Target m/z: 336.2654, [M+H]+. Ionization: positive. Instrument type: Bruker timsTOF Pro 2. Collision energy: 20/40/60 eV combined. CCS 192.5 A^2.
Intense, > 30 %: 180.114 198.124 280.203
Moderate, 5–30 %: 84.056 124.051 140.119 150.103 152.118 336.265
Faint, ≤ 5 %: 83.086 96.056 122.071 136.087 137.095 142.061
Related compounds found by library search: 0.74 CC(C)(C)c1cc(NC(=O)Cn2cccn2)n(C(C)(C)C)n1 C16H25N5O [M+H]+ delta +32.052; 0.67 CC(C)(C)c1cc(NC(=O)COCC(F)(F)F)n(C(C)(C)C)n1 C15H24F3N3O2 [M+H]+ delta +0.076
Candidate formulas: C12H33N9S (+0.5 ppm), C19H33N3O2 (+2.5 ppm), C18H38ClNO2 (-2.9 ppm), C16H37N3O2S (-7.5 ppm); 11 CHNOPSFCl formulas within 10 ppm
Assigned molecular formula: C19H33N3O2
Proposed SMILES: CC(C)(C)c1cc(NC(=O)COC2CCCCC2)n(C(C)(C)C)n1
Identify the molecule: 2-(cyclohexyloxy)-N-(1,3-di-tert-butyl-1H-pyrazol-5-yl)acetamide
